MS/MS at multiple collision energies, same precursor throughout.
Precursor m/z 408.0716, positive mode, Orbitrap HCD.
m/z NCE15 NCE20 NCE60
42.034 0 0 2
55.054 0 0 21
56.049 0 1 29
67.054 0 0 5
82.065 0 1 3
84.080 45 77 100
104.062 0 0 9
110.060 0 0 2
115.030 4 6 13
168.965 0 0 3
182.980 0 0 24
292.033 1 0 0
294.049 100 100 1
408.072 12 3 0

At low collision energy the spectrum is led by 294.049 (C14H17BrNO+); at high energy, 84.080 (C5H10N+) takes over.
ADDUCT	[M+H]+
FORMULA	C18H19BrFN3O2
SMILES	O=C(CCc1ccccc1Br)N1CCC(Oc2ncc(F)cn2)CC1
